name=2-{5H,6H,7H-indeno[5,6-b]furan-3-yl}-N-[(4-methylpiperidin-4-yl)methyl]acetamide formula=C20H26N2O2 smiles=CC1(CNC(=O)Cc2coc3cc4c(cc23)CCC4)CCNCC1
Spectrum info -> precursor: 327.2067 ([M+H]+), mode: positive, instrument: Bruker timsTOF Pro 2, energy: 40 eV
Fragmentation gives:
Peak m/z     INTENSITY    Ion
--------------------------------------
83.087       3            C6H11+
84.082       3            C5H10N+
110.098      8            C7H12N+
112.113      72           C7H14N+
143.086      5            C11H11+
155.119      39           C8H15N2O+
171.081      100          C12H11O+
199.076      45           C13H11O2+
327.207      4            C20H27N2O2+
